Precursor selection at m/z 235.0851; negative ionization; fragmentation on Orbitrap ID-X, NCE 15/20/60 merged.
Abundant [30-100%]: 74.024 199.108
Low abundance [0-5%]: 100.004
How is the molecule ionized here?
[M+Cl]-
Mass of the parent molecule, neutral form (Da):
200.1161
Which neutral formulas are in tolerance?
C9H16N2O3 (-2.0 ppm)
What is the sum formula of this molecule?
C9H16N2O3
Record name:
N-[(CYCLOHEXYLAMINO)CARBONYL]GLYCINE
Best-matching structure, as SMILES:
O=C(O)CNC(=O)NC1CCCCC1
